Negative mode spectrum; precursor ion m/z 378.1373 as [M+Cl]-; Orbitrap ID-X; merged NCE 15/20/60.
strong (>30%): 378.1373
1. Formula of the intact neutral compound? C14H25N5O3S
2. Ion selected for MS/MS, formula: C14H25ClN5O3S-
